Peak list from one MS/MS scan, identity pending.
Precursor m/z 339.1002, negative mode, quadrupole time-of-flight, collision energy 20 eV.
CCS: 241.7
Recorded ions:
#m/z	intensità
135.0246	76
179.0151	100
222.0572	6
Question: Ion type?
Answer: [M+HCOO]-
Question: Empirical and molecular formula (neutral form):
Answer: C14H15FN2O4
Question: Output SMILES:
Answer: CCNC(=O)NCCOC(=O)c1cc2cc(F)ccc2o1
